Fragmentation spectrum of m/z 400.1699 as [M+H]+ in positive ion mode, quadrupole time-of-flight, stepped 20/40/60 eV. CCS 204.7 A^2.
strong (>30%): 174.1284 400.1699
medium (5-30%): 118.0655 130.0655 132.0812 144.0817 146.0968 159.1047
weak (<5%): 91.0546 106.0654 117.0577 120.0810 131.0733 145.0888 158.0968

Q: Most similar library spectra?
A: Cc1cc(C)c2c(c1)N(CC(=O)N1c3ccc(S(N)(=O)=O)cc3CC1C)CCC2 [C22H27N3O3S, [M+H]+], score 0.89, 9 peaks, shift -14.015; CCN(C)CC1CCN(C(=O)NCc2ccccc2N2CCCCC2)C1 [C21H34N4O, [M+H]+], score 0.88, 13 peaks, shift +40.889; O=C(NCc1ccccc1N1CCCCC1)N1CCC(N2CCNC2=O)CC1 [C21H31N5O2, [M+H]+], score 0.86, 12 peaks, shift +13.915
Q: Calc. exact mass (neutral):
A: 399.1617
Q: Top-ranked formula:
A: C21H25N3O3S
Q: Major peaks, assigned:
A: 174.1284 C12H16N+, 159.1047 C11H13N+, 146.0968 C10H12N+, 145.0888 C10H11N+, 144.0817 C10H10N+, 132.0812 C9H10N+, 130.0655 C9H8N+, 118.0655 C8H8N+
Q: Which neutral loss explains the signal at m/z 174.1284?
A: C9H10N2O3S
Q: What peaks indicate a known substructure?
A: 91.0546 = benzyl/tropylium
Q: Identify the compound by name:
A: 1-[2-(1,2,3,4,5,6-hexahydro-1-benzazocin-1-yl)acetyl]-2,3-dihydro-1H-indole-5-sulfonamide
Q: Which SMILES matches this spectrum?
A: NS(=O)(=O)c1ccc2c(c1)CCN2C(=O)CN1CCCCCc2ccccc21
